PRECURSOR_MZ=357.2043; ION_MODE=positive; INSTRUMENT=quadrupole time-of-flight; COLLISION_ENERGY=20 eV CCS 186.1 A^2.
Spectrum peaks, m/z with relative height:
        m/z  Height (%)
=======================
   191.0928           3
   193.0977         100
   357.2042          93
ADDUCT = [M+H]+
FORMULA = C18H24N6O2
GROUPS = amide, piperazine, imidazole, pyrimidine
SMILES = c1(N2CCN(C(=O)C3CCCOC3c3nccn3C)CC2)ncccn1
